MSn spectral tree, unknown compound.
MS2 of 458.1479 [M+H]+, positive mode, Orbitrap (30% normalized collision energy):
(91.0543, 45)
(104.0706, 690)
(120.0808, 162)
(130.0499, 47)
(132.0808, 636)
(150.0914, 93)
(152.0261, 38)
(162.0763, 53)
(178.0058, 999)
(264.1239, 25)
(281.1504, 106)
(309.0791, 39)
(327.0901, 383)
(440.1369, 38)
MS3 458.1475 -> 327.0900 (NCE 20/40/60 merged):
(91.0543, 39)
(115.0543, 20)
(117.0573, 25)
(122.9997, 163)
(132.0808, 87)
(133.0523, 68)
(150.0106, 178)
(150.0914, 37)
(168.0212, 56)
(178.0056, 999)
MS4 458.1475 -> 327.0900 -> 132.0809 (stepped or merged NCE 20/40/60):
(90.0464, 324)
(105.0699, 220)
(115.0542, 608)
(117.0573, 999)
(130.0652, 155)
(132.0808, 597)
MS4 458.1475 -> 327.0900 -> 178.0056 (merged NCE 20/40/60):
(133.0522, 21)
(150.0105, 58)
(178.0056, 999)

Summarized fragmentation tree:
C23H25ClN3O5+ -(C5H9NO3)-> C18H16ClN2O2+ -(C9H6ClNO2)-> C9H10N+
C23H25ClN3O5+ -(C5H9NO3)-> C18H16ClN2O2+ -(C9H11NO)-> C9H5ClNO+
Question: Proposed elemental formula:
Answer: C23H24ClN3O5
Question: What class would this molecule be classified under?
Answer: Indolecarboxylic acids and derivatives
Question: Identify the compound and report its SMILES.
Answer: O=C(NC(Cc1ccccc1)C(O)C(=O)N1CC(O)C(O)C1)c1cc2cc(Cl)ccc2[nH]1
Question: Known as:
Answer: Ingliforib
